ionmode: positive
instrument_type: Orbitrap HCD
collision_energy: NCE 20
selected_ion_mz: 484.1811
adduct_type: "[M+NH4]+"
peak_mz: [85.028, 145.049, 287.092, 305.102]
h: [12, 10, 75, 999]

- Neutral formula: C22H26O11
- Assigned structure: o1ccc2c(OCC(O)C(C)(C)OC3OC(CO)C(O)C(O)C3O)c3ccc(=O)oc3cc12
